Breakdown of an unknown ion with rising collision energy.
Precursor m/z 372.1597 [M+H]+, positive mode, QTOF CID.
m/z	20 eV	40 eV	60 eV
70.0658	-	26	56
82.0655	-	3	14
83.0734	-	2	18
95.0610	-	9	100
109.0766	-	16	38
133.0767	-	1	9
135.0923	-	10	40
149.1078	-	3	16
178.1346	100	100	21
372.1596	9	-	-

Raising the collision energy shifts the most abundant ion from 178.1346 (C10H16N3+) to 95.0610 (C5H7N2+).
{"formula": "C19H22ClN5O", "smiles": "c1(-c2noc(CCN3CCCC(c4ccnn4C)C3)n2)cccc(Cl)c1"}
